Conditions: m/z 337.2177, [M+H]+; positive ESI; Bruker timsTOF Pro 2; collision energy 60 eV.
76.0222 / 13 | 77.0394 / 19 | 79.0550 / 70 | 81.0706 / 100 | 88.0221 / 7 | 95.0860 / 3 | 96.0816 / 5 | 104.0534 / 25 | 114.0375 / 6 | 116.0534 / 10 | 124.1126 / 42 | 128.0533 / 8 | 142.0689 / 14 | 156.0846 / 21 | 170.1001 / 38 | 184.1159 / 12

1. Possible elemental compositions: C18H31F3S (+1.7 ppm), C16H28N6S (+2.4 ppm), C20H32O2S (-5.6 ppm), C15H32N2O4S (+6.4 ppm), C18H29ClN4 (+7.0 ppm); 23 CHNOPSFCl formulas within 10 ppm
2. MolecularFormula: C16H28N6S
3. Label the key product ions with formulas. 170.1001 C9H16NS+; 124.1126 C8H14N+; 104.0534 C4H10NS+; 81.0706 C6H9+; 79.0550 C6H7+
4. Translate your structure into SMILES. S1CCN(C2(CNC(C)c3nnnn3C3CC3)CCCC2)CC1
